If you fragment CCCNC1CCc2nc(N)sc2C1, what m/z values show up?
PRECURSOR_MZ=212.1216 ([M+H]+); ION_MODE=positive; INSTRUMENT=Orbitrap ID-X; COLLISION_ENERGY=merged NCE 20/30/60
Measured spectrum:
153.0479 100
111.0261 18
67.0539 13
212.1214 11
126.0370 10
94.0649 8
95.0489 7
99.0261 5
151.0324 3
82.0648 3
44.9792 2
